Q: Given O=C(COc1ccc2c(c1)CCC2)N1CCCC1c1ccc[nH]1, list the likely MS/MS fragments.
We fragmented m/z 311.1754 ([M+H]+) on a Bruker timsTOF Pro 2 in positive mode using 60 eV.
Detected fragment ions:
1) pk 91.056 100
2) pk 120.082 94 [C8H10N+]
3) pk 80.050 91 [C5H6N+]
4) pk 115.055 88 [C9H7+]
5) pk 117.069 67 [C9H9+]
6) pk 103.053 31 [C8H7+]
7) pk 105.056 30 [C7H7N+]
8) pk 77.038 24 [C6H5+]
9) pk 115.052 17
10) pk 107.049 13 [C7H7O+]
11) pk 118.063 10
12) pk 206.096 8 [C15H12N+]
